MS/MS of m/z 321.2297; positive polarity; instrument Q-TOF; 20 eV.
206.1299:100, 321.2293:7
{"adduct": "[M+H]+", "candidate_formulas": "C14H29FN4O3 (+0.2 ppm), C10H28N10S (+1.6 ppm), C17H28N4O2 (+3.7 ppm), C12H29ClN8 (+6.4 ppm), C16H32O6 (+7.9 ppm); 12 CHNOPSFCl formulas within 10 ppm", "formula": "C17H28N4O2", "fragments": "206.1299 C11H16N3O+", "smiles": "CC(C)CCC(=O)NC1CCCc2cn(CC(=O)N(C)C)nc21", "name": "N-{2-[(dimethylcarbamoyl)methyl]-4,5,6,7-tetrahydro-2H-indazol-7-yl}-4-methylpentanamide"}
